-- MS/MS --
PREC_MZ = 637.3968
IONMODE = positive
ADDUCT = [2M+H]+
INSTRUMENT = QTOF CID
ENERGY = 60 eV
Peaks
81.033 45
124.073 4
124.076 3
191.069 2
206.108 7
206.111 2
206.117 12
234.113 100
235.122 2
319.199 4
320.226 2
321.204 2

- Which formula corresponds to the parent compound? C18H26N2O3
- Compound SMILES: O=C(c1ccc(CN2CCCCC2)o1)N1CCOC2CCCC21
- What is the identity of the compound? rac-1-({5-[(4aR,7aS)-octahydrocyclopenta[b][1,4]oxazine-4-carbonyl]furan-2-yl}methyl)piperidine
